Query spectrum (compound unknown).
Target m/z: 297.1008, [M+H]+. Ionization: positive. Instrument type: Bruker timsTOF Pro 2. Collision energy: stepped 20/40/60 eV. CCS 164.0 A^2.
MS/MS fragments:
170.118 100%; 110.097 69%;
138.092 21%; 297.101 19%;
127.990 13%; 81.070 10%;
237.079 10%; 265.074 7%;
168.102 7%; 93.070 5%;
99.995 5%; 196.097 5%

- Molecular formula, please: C14H17ClN2O3
- Groups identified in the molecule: ester; amide; methoxy; pyrrolidine; aryl chloride
- Which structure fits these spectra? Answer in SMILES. COC(=O)C12CCCC1CN(C(=O)c1cc(Cl)c[nH]1)C2
